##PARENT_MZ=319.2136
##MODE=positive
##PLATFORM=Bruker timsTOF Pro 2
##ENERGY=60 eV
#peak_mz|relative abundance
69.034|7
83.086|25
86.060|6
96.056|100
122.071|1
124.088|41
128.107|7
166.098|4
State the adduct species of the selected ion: [M+H]+. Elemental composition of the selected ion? C17H27N4O2+. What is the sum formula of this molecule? C17H26N4O2. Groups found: amide; pyrazole. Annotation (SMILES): CC(CC(=O)N1CCCn2nccc21)NC(=O)C1CCCCC1. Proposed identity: N-(4-oxo-4-{4H,5H,6H,7H-pyrazolo[1,5-a]pyrimidin-4-yl}butan-2-yl)cyclohexanecarboxamide.
